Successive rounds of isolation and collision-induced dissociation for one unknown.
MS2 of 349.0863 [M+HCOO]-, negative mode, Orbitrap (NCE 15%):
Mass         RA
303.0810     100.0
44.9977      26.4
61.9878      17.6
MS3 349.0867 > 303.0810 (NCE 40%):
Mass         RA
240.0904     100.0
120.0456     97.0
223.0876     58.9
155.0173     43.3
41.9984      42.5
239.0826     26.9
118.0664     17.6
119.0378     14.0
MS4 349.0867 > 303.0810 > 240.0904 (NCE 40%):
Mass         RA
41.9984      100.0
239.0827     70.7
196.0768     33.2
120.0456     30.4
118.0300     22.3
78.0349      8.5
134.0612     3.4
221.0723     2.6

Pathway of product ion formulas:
C16H17N2O5S- -(CH2O2)-> C15H15N2O3S-
{"formula": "C15H16N2O3S", "smiles": "c1cc(NCc2ccc(C(N)=O)cc2)ccc1S(C)(=O)=O"}
